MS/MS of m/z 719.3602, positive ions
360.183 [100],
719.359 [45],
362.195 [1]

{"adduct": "[2M+H]+", "formula": "C18H22FN5O2", "fragments": "360.183 C18H23FN5O2+", "instrument": "Bruker timsTOF Pro 2", "collision_energy": "20 eV", "ccs": "240.5"}
